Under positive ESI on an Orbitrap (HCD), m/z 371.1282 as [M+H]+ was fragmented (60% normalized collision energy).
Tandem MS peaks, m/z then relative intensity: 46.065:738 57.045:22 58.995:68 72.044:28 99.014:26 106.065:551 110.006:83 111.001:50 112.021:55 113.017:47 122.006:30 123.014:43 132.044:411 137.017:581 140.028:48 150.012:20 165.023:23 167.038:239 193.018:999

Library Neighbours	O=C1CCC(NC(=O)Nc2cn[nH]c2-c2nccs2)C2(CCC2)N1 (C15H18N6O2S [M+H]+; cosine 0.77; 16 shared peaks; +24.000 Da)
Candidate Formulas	C9H19F5N6O2S (-0.3 ppm), C17H18N6O2S (-0.7 ppm), C19H21F3O2S (-1.4 ppm), C11H23ClF4N4OS (-2.2 ppm); 58 CHNOPSFCl formulas within 5 ppm
Formula	C17H18N6O2S
Groups	amide, urea, benzene ring, pyrazole, thiazole
Name	N,N-dimethyl-2-[2-({[3-(1,3-thiazol-2-yl)-1H-pyrazol-4-yl]carbamoyl}amino)phenyl]acetamide
Smiles	C(=O)(Nc1ccccc1CC(=O)N(C)C)Nc1cn[nH]c1-c1nccs1
